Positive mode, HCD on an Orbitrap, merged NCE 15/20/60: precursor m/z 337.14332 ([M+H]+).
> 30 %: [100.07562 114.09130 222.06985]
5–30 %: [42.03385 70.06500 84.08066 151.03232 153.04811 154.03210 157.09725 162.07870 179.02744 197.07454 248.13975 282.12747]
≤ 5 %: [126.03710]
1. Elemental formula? C14H20N6O2S
2. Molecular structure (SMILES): Cc1sc(-n2cnnn2)c(C(=O)NCCN2CCOCC2)c1C
